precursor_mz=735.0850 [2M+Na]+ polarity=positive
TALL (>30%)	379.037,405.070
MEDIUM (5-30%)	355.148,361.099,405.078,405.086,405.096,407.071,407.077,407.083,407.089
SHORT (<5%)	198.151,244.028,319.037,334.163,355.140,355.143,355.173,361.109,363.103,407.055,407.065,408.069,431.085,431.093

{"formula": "C12H15F3N2O3S2", "instrument": "Bruker timsTOF Pro 2", "collision_energy": "20/40/60 eV combined", "ccs": "256.2"}
